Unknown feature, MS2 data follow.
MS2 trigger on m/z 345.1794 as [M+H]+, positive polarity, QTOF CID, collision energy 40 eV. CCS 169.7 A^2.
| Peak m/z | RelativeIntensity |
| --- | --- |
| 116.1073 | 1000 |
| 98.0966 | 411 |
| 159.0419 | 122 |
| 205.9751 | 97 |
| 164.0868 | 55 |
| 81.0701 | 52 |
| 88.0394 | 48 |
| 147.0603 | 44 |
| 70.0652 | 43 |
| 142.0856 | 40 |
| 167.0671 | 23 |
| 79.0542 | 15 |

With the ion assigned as [M+H]+, the free molecule has mass 345.1794 - 1.0073 = 344.1721.
Formula: C17H23F3N2O2, +2.8 ppm, RDBE 6 (one of 51 candidates at 10 ppm).
Taking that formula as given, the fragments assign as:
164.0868 C10H11FN+, loss of C7H13F2NO2
159.0419 C8H6F3+, loss of C9H18N2O2
147.0603 C10H8F+, loss of C7H16F2N2O2
116.1073 C6H14NO+, loss of C11H10F3NO
98.0966 C6H12N+, loss of C11H12F3NO2
81.0701 C6H9+, loss of C11H15F3N2O2
70.0652 C4H8N+, loss of C13H16F3NO2
Substructure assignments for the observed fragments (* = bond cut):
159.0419 *Cc1ccccc1C(F)(F)F
116.1073 *N1CCCC(CO)C1
98.0966 *CC1CCCN(*)C1
Structure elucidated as CC(Cc1ccccc1C(F)(F)F)NC(=O)N1CCCC(CO)C1; its formula is C17H23F3N2O2.
